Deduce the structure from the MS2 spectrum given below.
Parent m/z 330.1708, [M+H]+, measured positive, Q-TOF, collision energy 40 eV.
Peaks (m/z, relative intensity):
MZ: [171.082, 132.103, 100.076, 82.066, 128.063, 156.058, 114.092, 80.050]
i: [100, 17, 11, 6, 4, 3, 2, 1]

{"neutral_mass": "329.1627", "precursor_ion": "C19H24NO4+", "fragments": "171.082 C12H11O+; 156.058 C11H8O+; 132.103 C6H14NO2+; 128.063 C10H8+; 100.076 C5H10NO+; 82.066 C5H8N+", "formula": "C19H23NO4", "rdbe": "9", "groups": "amide, alcohol, methoxy, benzene ring, pyrrolidine", "name": "1-[(2S,4R)-2-(hydroxymethyl)-4-methoxypyrrolidin-1-yl]-2-(7-methoxynaphthalen-1-yl)ethan-1-one", "smiles": "COc1ccc2cccc(CC(=O)N3CC(OC)CC3CO)c2c1"}
